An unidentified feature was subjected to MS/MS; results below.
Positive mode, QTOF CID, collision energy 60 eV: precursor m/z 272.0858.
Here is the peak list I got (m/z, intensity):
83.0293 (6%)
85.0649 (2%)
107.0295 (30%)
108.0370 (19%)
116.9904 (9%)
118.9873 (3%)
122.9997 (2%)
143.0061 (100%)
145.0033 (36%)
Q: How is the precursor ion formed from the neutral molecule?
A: [M+H]+
Q: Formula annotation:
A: C13H15ClFNO2
Q: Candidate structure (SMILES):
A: O=C(Cc1c(F)cccc1Cl)NCC1CCCO1
